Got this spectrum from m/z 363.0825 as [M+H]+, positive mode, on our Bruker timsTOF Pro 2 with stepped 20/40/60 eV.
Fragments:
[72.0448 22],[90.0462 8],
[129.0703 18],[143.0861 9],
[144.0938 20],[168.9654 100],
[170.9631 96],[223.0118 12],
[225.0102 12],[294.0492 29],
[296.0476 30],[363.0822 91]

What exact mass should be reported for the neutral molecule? 362.0742
What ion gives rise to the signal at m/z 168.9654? C7H6Br+
Which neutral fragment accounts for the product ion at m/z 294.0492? C2H3N3
What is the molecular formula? C16H19BrN4O
Identify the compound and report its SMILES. O=C(CCn1cncn1)NCC1(c2ccc(Br)cc2)CCC1
